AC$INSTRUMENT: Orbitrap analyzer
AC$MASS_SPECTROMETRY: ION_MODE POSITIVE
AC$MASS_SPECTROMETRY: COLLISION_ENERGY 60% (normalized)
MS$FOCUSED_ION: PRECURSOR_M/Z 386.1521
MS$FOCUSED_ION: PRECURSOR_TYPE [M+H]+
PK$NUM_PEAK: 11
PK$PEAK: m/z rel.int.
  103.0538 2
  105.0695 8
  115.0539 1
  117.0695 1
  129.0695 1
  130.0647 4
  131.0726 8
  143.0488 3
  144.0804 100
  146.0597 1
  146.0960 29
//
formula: C20H23N3O3S
smiles: CN1Cc2ccccc2C(NC(=O)c2cc3c(c(S(N)(=O)=O)c2)CCC3)C1
name: N-(2-methyl-1,2,3,4-tetrahydroisoquinolin-4-yl)-7-sulfamoyl-2,3-dihydro-1H-indene-5-carboxamide
